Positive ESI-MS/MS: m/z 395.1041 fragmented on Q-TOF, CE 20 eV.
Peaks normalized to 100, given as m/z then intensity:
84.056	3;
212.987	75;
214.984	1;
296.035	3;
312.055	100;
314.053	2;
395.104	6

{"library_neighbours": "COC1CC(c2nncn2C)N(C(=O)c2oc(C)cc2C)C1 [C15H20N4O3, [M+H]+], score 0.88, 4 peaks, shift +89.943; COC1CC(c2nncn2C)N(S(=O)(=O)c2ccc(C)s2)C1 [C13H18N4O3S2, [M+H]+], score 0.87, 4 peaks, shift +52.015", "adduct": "[M+H]+", "formula": "C18H20Cl2N4O2", "fragments": "312.055 C15H16Cl2NO2+, 212.987 C10H7Cl2O+, 84.056 C3H6N3+", "smiles": "COC1CC(c2nncn2C)N(CC2=Cc3cc(Cl)cc(Cl)c3OC2)C1"}
